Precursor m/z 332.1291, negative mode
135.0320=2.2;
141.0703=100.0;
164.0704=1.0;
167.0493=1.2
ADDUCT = [M-H]-
NEUTRAL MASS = 333.1365
FORMULA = C21H19NO3
FRAGMENTS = 141.0703 C11H9-
SMILES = CCOC(=O)c1ccc(NC(=O)Cc2ccc3ccccc3c2)cc1
INSTRUMENT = Orbitrap ID-X
COLLISION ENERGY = NCE 60
